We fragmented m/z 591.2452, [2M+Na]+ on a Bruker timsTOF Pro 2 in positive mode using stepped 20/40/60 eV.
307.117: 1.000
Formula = C15H16N4O2
Fragments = 307.117 C15H16N4NaO2+
Rdbe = 10
